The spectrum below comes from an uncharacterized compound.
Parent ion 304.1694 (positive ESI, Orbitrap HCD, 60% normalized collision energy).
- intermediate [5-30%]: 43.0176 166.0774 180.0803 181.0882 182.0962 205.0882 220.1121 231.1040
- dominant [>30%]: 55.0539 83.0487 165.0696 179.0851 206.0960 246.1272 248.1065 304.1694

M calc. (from [M+H]+): 304.1694 - 1.0073 = 303.1621 Da
Exam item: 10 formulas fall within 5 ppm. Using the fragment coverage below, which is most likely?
C13H22F5NO -0.1 ppm, 44%
C21H21NO -0.6 ppm, 100%
C11H19F2N7O +0.7 ppm, 97%
C13H25N3O3S +1.5 ppm, 76%
C14H18FN7 +4.5 ppm, 69%
Formula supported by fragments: C21H21NO, -0.6 ppm, RDBE 12.
Going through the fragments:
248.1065 C17H14NO+, loss of C4H8
246.1272 C18H16N+, loss of C3H6O
206.0960 C15H12N+, loss of C6H10O
179.0851 C14H11+, loss of C7H11NO
165.0696 C13H9+, loss of C8H13NO
83.0487 C5H7O+, loss of C16H15N
55.0539 C4H7+, loss of C17H15NO
Structural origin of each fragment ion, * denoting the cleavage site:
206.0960 *C=C(*)Nc1ccc2c(c1)Cc1ccccc1-2
165.0696 *c1ccc2c(c1)Cc1ccccc1-2
83.0487 *C(=O)CC(*)(C)C
All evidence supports C21H21NO with the connectivity CC1(C)CC(=O)C=C(Nc2ccc3c(c2)Cc2ccccc2-3)C1.
